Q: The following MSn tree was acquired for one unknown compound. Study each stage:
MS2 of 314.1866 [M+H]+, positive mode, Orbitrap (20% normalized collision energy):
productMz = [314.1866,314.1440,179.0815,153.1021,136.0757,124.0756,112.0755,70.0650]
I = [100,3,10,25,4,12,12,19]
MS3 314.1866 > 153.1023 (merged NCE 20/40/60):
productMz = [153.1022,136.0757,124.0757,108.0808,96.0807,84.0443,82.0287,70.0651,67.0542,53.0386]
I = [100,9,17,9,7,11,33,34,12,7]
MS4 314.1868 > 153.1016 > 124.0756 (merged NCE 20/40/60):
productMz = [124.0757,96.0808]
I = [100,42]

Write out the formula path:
C18H24N3O2+ -(C10H11NO)-> C8H13N2O+ -(CH3N)-> C7H10NO+
Top-ranked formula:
C18H23N3O2
Give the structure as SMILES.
C1CCC(c2cc(C)no2)N1C(=O)Nc1c(C)cc(C)cc1C
